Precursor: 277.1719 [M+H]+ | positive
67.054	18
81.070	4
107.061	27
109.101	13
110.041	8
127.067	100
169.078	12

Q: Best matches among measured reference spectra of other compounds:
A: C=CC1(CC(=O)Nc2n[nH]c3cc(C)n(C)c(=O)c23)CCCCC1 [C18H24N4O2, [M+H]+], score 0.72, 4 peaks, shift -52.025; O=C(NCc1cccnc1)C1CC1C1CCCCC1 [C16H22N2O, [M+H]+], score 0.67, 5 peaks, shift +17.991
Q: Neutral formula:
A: C16H21FN2O
Q: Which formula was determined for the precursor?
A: C16H22FN2O+
Q: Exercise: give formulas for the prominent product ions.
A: 169.078 C8H10FN2O+; 127.067 C6H8FN2+; 109.101 C8H13+; 107.061 C6H7N2+; 67.054 C5H7+
Q: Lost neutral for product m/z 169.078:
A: C8H12
Q: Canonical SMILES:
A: CC(=O)Nc1cc(NC2CCC3CCCC32)ccc1F
Q: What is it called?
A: rac-N-(5-{[(3aR,6aR)-octahydropentalen-1-yl]amino}-2-fluorophenyl)acetamide
Q: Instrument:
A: Bruker timsTOF Pro 2
Q: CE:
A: 40 eV
Q: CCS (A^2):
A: 167.9
